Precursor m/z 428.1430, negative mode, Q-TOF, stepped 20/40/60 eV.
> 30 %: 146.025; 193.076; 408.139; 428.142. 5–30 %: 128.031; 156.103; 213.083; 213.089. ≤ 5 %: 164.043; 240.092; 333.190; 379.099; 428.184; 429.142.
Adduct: [M-H]-
MONOISOTOPIC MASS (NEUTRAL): 429.1500
Determine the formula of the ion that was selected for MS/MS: C22H20F2N3O4-
Which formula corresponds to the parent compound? C22H21F2N3O4
What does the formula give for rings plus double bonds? 13
Predicted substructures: amide, imide, benzene ring, aryl fluoride
Output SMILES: CCN(CC(=O)Nc1c(F)cccc1F)C(=O)CCCN1C(=O)c2ccccc2C1=O
